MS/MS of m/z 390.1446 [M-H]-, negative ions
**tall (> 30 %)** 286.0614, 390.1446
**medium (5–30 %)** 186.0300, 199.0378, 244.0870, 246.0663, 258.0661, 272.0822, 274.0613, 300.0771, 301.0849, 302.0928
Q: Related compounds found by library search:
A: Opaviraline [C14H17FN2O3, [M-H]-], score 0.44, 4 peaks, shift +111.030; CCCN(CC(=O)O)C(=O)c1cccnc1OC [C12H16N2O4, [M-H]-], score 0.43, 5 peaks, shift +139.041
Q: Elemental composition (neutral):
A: C22H21N3O4
Q: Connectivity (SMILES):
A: C#Cc1cccc(Nc2ncnc3cc4c(cc23)OCCOCCOCCO4)c1
Q: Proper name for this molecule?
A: Icotinib
Q: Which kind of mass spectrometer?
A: Orbitrap ID-X
Q: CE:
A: merged NCE 20/45/60
